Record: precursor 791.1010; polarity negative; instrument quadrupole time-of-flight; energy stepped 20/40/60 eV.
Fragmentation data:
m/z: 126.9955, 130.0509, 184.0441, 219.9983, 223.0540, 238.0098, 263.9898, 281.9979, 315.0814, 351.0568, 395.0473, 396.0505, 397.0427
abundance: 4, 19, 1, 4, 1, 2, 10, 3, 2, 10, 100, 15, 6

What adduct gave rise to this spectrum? [2M-H]-. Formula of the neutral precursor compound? C17H17ClN2O5S. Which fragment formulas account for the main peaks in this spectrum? 395.0473 C17H16ClN2O5S-, 130.0509 C5H8NO3-, 126.9955 C6H4ClO-. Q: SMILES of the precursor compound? O=C(O)C1COCCN1C(=O)Cc1csc(COc2ccc(Cl)cc2)n1. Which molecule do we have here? 4-(2-{2-[(4-chlorophenoxy)methyl]-1,3-thiazol-4-yl}acetyl)morpholine-3-carboxylic acid.
